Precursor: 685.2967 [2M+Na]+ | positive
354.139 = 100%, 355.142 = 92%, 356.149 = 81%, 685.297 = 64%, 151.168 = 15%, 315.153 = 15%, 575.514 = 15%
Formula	C17H21N3O4
Instrument	Bruker timsTOF Pro 2
Collision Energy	20 eV
Ccs	247.7
